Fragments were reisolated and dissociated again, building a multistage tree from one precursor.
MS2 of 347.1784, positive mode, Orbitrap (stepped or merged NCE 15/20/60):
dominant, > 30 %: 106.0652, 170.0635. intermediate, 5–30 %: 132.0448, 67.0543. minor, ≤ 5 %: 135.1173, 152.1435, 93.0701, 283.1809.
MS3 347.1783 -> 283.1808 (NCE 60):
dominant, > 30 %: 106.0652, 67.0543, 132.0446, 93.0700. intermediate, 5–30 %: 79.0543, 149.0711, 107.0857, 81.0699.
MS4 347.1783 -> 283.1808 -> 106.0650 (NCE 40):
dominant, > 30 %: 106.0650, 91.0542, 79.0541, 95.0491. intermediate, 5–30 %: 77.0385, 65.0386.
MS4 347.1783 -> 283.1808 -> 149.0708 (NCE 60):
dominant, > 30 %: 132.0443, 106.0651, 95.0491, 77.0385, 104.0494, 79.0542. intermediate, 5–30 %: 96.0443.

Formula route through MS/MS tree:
C19H27N2O2S+ -(CH4OS)-> C18H23N2O+ -(C11H15NO)-> C7H8N+
C19H27N2O2S+ -(CH4OS)-> C18H23N2O+ -(C10H14)-> C8H9N2O+
Give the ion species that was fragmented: [M+H]+
What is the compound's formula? C19H26N2O2S
2D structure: N(C(=O)NC1CC2CC1C1CCCC21)c1ccccc1C[S+](C)[O-]
